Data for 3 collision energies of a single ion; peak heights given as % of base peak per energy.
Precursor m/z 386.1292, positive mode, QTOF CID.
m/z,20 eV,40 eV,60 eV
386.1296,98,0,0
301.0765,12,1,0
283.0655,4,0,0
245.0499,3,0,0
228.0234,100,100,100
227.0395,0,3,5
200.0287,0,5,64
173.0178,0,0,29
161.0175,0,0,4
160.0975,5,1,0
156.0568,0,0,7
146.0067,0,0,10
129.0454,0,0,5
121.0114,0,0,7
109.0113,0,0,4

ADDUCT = [M+H]+
FORMULA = C18H19N5O3S
SMILES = CC(C)NC(=O)OC1CN(C(=O)c2cnn3c(-c4cccs4)ccnc23)C1
